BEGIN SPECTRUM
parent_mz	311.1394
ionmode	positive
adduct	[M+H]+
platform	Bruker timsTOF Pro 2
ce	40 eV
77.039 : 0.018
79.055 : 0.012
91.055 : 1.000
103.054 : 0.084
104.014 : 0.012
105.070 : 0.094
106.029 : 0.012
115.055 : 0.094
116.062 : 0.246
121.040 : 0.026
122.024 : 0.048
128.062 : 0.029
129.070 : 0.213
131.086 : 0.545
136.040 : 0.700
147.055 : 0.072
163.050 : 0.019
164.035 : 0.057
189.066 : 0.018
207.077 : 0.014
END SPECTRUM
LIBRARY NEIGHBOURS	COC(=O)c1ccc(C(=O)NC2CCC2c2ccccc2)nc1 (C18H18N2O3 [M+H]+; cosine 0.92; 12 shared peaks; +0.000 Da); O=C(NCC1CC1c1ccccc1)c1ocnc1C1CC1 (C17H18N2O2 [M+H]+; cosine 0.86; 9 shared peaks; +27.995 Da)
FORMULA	C18H18N2O3
SMILES	COC(=O)c1cccc(C(=O)NC2CCC2c2ccccc2)n1
